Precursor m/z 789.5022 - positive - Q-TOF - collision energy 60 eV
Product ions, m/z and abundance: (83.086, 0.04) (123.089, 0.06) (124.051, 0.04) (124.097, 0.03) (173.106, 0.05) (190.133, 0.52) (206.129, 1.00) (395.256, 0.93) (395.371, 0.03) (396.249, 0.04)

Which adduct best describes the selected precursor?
[2M+H]+
Elemental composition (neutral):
C22H30N6O
IHD?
11
Structure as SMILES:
Cn1cc(NC(=O)N2C3C=C(c4ccnn4C)CC2CC3)c(C2CCCCC2)n1
